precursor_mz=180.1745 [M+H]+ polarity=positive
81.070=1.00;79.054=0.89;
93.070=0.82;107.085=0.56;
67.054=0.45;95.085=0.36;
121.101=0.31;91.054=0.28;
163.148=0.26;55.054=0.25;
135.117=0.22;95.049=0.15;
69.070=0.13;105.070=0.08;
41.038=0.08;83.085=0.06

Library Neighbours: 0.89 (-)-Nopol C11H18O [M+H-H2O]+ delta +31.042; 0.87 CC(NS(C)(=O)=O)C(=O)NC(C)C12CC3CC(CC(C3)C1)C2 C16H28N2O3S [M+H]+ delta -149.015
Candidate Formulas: C12H21N (-1.0 ppm)
Formula: C12H21N
Precursor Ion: C12H22N+
Rdbe: 3
Class: Organic nitrogen compounds > Organonitrogen compounds > Amines
Smiles: CC(N)C12CC3CC(CC(C3)C1)C2
Name: rimantadine
Instrument: Orbitrap ID-X
Collision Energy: 60% (normalized)
